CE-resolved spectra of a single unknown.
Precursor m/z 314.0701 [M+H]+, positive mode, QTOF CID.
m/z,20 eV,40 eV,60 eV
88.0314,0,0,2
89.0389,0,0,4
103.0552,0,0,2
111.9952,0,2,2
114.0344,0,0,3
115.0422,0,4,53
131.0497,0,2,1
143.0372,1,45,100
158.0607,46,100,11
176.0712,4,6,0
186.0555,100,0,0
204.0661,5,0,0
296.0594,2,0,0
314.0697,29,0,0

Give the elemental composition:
C16H12ClN3O2
Assigned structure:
COc1nc(C(=O)Nc2cc(Cl)ccn2)cc2ccccc12
